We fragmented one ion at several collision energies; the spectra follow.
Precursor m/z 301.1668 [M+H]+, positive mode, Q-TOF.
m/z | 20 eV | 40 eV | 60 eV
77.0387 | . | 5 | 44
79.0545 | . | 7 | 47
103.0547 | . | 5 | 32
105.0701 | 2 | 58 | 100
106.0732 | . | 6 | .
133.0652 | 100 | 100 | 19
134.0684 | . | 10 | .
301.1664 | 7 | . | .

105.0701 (C8H9+) becomes the base peak at high energy, while 133.0652 (C9H9O+) holds that role at low energy.
{"fragments": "133.0652 C9H9O+, 105.0701 C8H9+, 103.0547 C8H7+, 77.0387 C6H5+", "formula": "C16H20N4O2", "smiles": "Cc1ccc(C(=O)N2CCC(c3nnc(N)o3)CC2)c(C)c1", "name": "5-[1-(2,4-dimethylbenzoyl)piperidin-4-yl]-1,3,4-oxadiazol-2-amine"}
